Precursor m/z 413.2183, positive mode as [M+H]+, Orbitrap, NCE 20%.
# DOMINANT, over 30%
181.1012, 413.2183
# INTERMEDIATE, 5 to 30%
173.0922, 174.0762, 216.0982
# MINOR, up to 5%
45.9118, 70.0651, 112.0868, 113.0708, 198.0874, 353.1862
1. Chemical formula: C22H28N4O4
2. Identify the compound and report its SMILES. c1cccc(C(COCC(=O)NC(CCCN=C(N)N)C(=O)O)c2ccccc2)c1
